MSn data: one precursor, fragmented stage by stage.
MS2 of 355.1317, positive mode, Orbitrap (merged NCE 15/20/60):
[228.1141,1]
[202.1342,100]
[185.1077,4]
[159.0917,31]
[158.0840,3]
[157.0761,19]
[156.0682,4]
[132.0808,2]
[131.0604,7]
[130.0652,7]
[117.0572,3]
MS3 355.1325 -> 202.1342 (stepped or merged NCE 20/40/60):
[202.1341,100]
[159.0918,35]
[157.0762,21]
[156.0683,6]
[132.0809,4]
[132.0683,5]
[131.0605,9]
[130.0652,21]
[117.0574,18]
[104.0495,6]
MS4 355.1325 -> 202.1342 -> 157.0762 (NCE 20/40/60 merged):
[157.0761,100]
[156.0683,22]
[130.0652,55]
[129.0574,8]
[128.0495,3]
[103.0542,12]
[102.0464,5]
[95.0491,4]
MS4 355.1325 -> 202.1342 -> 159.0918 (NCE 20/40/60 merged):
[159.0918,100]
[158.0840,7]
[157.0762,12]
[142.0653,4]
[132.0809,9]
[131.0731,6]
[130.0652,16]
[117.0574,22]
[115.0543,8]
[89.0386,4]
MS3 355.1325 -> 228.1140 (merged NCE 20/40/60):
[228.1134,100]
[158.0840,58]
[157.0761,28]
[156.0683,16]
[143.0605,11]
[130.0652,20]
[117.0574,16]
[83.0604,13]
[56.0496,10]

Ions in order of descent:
C19H20ClN4O+ -(C7H4ClNO)-> C12H16N3+ -(C2H7N)-> C10H9N2+
C19H20ClN4O+ -(C7H4ClNO)-> C12H16N3+ -(C2H5N)-> C10H11N2+
C19H20ClN4O+ -(C6H6ClN)-> C13H14N3O+
- Fragmented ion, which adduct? [M+H]+
- Formula: C19H19ClN4O
- Can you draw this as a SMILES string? O=C(Nc1ccc(Cl)cc1)N1CCN(c2cccc3[nH]ccc23)CC1
